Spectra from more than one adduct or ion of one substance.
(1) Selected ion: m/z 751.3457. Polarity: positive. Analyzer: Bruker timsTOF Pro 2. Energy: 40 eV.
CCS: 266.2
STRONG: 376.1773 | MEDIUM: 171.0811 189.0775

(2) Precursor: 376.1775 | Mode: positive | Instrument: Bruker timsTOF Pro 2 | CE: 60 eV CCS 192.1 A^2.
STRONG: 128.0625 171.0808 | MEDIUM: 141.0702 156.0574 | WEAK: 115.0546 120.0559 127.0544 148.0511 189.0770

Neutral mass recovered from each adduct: 375.1692 from 751.3457 as [2M+H]+, 375.1702 from 376.1775 as [M+H]+.
Empirical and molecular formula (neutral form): C21H21N5O2. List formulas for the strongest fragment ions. from the [M+H]+ precursor, 189.0770 C9H9N4O+; 171.0808 C12H11O+; 141.0702 C11H9+; 128.0625 C10H8+; 127.0544 C10H7+. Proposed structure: c1cc(OC)cc2ccc(CNC(=O)c3cn(C)nc3-c3cnn(C)c3)cc12. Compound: N-[(6-methoxynaphthalen-2-yl)methyl]-1,1'-dimethyl-1H,1'H-[3,4'-bipyrazole]-4-carboxamide.
